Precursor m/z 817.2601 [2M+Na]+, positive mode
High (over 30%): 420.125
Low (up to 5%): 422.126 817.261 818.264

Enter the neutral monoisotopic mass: 397.1348. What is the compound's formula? C22H23NO4S. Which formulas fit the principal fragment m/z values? 420.125 C22H23NNaO4S+. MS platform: Bruker timsTOF Pro 2. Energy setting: 20/40/60 eV combined. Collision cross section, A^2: 279.4.
